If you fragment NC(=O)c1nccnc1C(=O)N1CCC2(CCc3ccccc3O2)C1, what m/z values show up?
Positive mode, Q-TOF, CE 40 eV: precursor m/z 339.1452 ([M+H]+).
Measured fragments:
strong (>30%): 145.065 [C10H9O+]
medium (5-30%): 322.120 [C18H16N3O3+] 294.088 [C16H12N3O3+] 216.078 [C11H10N3O2+] 173.097 [C12H13O+] 162.031 [C7H4N3O2+] 150.031 [C6H4N3O2+] 131.050 [C9H7O+] 117.071 [C9H9+] 107.050 [C7H7O+]
weak (<5%): 190.124 [C12H16NO+] 115.055 [C9H7+]
